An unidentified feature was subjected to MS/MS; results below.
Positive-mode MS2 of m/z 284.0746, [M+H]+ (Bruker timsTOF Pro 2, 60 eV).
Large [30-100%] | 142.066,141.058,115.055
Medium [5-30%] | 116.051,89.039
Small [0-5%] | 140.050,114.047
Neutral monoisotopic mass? 283.0667
What's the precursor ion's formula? C16H14NO2S+
What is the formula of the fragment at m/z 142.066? C10H8N+
Determine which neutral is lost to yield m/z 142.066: C6H6O2S
State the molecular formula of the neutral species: C16H13NO2S
Identify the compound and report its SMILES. O=S(=O)(Cc1cccc2cccnc12)c1ccccc1
